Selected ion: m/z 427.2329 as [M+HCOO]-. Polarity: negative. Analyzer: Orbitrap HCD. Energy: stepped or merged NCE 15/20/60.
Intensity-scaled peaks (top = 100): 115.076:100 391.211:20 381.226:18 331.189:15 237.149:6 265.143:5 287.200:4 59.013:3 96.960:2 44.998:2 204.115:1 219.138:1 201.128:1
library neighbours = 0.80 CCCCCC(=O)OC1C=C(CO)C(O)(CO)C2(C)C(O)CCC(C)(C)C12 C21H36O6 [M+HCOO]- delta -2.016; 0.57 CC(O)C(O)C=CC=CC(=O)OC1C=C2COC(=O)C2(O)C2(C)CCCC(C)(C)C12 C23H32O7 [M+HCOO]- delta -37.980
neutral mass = 382.2355
formula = C21H34O6
fragments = 381.226 C21H33O6-; 331.189 C20H27O4-; 287.200 C19H27O2-; 265.143 C15H21O4-; 237.149 C14H21O3-; 115.076 C6H11O2-; 59.013 C2H3O2-
diagnostic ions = 59.013 = acetate or sugar cross-ring ion
rdbe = 5
class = Naphthofurans
smiles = CCCCCC(=O)OC1C=C2COC(O)C2(O)C2(C)C(O)CCC(C)(C)C12
name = (1,9,9b-trihydroxy-6,6,9a-trimethyl-3,5,5a,7,8,9-hexahydro-1H-benzo[e][2]benzofuran-5-yl) hexanoate
